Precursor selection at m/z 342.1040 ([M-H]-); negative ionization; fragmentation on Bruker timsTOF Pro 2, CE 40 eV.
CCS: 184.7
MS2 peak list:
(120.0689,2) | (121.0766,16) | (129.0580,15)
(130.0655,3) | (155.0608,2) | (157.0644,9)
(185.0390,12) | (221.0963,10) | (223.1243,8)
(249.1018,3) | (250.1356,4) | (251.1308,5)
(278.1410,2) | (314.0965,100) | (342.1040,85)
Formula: C16H17N5O2S
Smiles: O=S(=O)(Nc1ccc(-c2cn[nH]c2)cc1)c1cnc2n1CCCC2
